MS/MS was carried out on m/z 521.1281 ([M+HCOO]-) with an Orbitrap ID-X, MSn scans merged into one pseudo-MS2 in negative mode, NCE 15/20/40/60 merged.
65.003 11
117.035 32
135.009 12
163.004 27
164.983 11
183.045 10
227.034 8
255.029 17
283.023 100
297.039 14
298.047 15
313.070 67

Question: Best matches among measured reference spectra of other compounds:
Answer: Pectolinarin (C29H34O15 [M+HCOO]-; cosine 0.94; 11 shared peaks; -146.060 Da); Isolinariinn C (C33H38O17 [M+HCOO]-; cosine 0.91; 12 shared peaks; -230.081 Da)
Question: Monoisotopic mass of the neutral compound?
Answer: 476.1319
Question: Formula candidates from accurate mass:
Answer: C15H31Cl2N6O3PS (+1.3 ppm), C11H23F6N8O2PS (-1.6 ppm), C22H22ClF5N2O2 (+1.9 ppm), C23H24O11 (-4.1 ppm), C15H26ClFN4O10 (-4.7 ppm); 199 CHNOPSFCl formulas within 5 ppm
Question: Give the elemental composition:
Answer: C23H24O11
Question: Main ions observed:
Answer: 313.070 C17H13O6-, 298.047 C16H10O6-, 297.039 C16H9O6-, 117.035 C8H5O-, 65.003 C4HO-
Question: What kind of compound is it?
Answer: Flavonoids / Flavonoid glycosides
Question: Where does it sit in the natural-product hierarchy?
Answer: Shikimates and Phenylpropanoids > Flavonoids > Flavones
Question: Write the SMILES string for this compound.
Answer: COc1cc2oc(-c3ccc(OC4OC(CO)C(O)C(O)C4O)cc3)cc(=O)c2c(O)c1OC
Question: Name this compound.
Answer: Cirsimarin
Question: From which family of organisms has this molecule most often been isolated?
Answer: Asteraceae
